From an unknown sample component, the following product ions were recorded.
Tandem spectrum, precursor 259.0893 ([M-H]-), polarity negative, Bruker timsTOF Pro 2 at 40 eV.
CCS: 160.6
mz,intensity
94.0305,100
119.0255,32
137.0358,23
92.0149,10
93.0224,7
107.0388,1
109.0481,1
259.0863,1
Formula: C14H13FN2O2
Smiles: O=C(NCCc1ccc(F)cc1)c1cccnc1O
